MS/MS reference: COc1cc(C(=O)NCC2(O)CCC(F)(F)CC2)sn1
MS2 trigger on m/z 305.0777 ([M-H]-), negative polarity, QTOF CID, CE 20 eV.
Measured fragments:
190.069/1.00
305.078/0.79
114.002/0.08
81.976/0.05
